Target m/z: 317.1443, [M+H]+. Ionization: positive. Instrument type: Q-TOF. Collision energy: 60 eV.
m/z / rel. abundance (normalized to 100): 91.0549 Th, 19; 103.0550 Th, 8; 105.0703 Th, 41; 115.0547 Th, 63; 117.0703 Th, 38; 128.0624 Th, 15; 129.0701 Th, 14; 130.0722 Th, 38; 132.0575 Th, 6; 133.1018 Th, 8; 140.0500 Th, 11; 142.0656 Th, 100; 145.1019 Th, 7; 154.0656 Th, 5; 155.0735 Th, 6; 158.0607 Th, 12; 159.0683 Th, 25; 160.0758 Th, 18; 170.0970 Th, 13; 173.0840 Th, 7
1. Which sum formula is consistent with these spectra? C16H20N4OS
2. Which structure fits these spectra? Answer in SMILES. CCc1ccc2c(c1)CCN(C(=O)NC(C)c1csnn1)C2
3. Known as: 6-ethyl-N-[1-(1,2,3-thiadiazol-4-yl)ethyl]-1,2,3,4-tetrahydroisoquinoline-2-carboxamide
